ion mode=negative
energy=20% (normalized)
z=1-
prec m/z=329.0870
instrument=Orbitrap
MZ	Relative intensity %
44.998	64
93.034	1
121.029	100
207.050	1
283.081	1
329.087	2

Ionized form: [M+HCOO]-. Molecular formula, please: C13H16O7. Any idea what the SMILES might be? O=Cc1ccccc1OC1OC(CO)C(O)C(O)C1O. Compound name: Helicin. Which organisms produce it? Crepis foetida.
